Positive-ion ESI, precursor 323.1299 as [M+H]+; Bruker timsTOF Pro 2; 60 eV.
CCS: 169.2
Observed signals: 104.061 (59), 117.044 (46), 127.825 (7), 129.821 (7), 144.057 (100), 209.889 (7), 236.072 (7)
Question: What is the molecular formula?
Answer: C18H15FN4O
Question: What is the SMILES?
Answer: N#Cc1ccc2ncc(CNC3CCOc4ccc(F)cc43)n2c1
